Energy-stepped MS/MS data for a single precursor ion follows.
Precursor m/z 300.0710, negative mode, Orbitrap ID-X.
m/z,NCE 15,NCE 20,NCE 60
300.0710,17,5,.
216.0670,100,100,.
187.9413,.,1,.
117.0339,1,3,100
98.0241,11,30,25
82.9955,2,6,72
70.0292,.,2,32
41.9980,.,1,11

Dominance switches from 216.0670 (C12H10NO3-) to 117.0339 (C8H5O-) across the collision energy range.
ADDUCT	[M-H]-
FRAGMENTS	216.0670 C12H10NO3-; 117.0339 C8H5O-; 98.0241 C4H4NO2-; 82.9955 C4H3S-; 70.0292 C3H4NO-; 41.9980 CNO-
FORMULA	C16H15NO3S
SMILES	CC(O)(CNC(=O)c1cc2ccccc2o1)c1cccs1
